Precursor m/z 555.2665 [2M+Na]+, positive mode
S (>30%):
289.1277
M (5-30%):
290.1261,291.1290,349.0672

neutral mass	266.1379
formula	C12H18N4O3
fragments	289.1277 C12H18N4NaO3+
instrument	Bruker timsTOF Pro 2
collision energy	20 eV
ccs	223.3
